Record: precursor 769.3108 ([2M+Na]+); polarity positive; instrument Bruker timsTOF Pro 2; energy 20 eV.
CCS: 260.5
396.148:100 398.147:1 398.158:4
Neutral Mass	373.1602
Formula	C20H21F2N3O2
